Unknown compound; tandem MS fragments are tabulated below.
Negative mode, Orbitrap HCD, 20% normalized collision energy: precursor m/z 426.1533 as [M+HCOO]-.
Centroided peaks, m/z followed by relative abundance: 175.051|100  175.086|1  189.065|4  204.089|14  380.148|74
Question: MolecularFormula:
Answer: C18H19N7O3
Question: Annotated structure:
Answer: COc1ccc(NC(=O)NCc2cccc(C(N)=O)c2)cc1-n1nnnc1C
